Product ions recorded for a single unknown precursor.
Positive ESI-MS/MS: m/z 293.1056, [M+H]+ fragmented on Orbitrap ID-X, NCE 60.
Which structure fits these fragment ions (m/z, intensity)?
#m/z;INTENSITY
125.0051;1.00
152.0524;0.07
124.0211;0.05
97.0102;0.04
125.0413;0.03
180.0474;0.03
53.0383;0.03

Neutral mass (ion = [M+H]+): 293.1056 - 1.0073 = 292.0983 Da.
21 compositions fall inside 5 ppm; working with C13H16N4O2S (-3.7 ppm; RDBE 8).
Which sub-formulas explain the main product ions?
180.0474 C9H10NOS+, loss of C4H7N3O
152.0524 C8H10NS+, loss of C5H7N3O2
125.0051 C6H5OS+, loss of C7H12N4O
124.0211 C6H6NS+, loss of C7H11N3O2
97.0102 C5H5S+, loss of C8H12N4O2
Substructures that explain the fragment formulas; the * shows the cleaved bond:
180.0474 *CC(*)(C)NC(=O)c1cc(C)cs1
125.0051 *C(=O)c1cc(C)cs1
97.0102 *c1cc(C)cs1
These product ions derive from Cc1csc(C(=O)NC(C)(Cn2cccn2)C(N)=O)c1, molecular formula C13H16N4O2S.
